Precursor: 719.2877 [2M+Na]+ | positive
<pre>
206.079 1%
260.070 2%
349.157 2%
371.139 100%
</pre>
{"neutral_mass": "348.1485", "formula": "C18H21FN2O4", "smiles": "O=C(O)C1CCCN(C(=O)CCN2C(=O)CCc3cc(F)ccc32)C1", "instrument": "Bruker timsTOF Pro 2", "collision_energy": "20/40/60 eV combined", "ccs": "255.1"}
